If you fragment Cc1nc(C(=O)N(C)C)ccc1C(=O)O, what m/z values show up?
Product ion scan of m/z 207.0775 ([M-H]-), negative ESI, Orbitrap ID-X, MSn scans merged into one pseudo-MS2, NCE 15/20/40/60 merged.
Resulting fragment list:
mz[163.0874]=100
mz[148.0640]=36
mz[92.0504]=19
mz[207.0771]=19
mz[135.0927]=10
